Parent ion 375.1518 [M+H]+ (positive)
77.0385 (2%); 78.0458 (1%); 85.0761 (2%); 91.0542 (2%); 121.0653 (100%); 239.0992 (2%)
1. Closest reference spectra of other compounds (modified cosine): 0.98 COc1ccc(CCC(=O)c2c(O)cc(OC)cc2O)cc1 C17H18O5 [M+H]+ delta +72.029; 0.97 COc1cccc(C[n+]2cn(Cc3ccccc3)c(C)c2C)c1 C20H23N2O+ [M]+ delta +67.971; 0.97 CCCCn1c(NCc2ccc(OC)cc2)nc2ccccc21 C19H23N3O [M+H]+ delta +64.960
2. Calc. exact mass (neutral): 374.1442
3. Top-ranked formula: C20H20F2N2O3
4. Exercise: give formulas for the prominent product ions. 121.0653 C8H9O+
5. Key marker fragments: 121.0653 = methoxybenzyl; 77.0385 = phenyl
6. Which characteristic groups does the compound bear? amide, lactam, methoxy, benzene ring, aryl fluoride
7. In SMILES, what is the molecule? COc1ccc(CN2CCC(NC(=O)Cc3cccc(F)c3F)C2=O)cc1
8. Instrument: Bruker timsTOF Pro 2
9. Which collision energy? 40 eV
10. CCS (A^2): 189.3
